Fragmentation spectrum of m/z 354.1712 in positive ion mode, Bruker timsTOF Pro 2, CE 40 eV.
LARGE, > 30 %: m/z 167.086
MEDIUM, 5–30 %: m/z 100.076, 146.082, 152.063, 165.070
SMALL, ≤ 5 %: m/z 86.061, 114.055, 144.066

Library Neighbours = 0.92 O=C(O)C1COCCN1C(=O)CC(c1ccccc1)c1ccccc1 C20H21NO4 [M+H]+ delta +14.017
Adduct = [M+H]+
Formula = C21H23NO4
Fragments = 167.086 C13H11+; 165.070 C13H9+; 146.082 C6H12NO3+; 100.076 C5H10NO+
Rdbe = 11
Groups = carboxylic acid; amide; methoxy; benzene ring; pyrrolidine
Smiles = COC1(C(=O)O)CCN(C(=O)CC(c2ccccc2)c2ccccc2)C1
